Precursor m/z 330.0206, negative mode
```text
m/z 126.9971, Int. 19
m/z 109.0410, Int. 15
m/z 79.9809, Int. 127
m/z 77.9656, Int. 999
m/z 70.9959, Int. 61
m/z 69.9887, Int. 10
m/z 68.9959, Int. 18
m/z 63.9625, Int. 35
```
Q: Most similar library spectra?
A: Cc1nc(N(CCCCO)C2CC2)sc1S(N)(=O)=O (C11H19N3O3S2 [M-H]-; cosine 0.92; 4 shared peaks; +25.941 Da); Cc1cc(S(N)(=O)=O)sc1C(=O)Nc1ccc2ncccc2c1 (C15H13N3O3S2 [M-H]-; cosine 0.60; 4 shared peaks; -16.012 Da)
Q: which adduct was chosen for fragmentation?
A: [M-H]-
Q: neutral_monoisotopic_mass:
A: 331.0272
Q: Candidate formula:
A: C9H12F3N3O3S2
Q: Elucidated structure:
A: Cc1nc(N2CCC(O)(C(F)(F)F)C2)sc1S(N)(=O)=O
Q: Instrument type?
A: Bruker timsTOF Pro 2
Q: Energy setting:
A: 60 eV
Q: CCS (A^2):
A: 167.6
